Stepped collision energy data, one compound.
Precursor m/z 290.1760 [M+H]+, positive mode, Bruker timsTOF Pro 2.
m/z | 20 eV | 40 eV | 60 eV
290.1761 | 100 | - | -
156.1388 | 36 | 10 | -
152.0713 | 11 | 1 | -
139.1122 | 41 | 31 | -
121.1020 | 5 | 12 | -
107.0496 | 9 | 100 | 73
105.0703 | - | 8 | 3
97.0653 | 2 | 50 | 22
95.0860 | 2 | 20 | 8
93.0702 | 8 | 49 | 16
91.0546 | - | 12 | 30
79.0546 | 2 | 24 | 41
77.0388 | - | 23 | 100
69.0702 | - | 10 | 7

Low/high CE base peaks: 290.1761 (C17H24NO3+) / 77.0388 (C6H5+).
1. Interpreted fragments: 156.1388 C9H18NO+, 152.0713 C8H10NO2+, 139.1122 C9H15O+, 121.1020 C9H13+, 107.0496 C7H7O+, 97.0653 C6H9O+, 95.0860 C7H11+, 93.0702 C7H9+
2. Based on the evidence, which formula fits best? C17H23NO3
3. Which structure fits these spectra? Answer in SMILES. CC1(C)C(NC(=O)Cc2ccccc2O)C2CCCOC21
